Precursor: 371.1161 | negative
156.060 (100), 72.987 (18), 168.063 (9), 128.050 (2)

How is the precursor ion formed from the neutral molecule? [M-H]-
Which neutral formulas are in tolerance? C16H19F3N4OS (+0.6 ppm), C18H23ClF2N2S (-1.3 ppm), C13H27Cl2N4O2P (-4.0 ppm), C11H20N10OS2 (-7.8 ppm), C11H26ClN6O2PS (-8.2 ppm); 111 CHNOPSFCl formulas within 10 ppm
Formula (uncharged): C16H19F3N4OS
What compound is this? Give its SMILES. CC(C)(C)c1nnc(NC(=O)NC(Cc2ccccc2)C(F)(F)F)s1
What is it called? 3-(5-tert-butyl-1,3,4-thiadiazol-2-yl)-1-(1,1,1-trifluoro-3-phenylpropan-2-yl)urea
Instrument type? Bruker timsTOF Pro 2
Which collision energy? 40 eV
CCS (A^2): 188.2
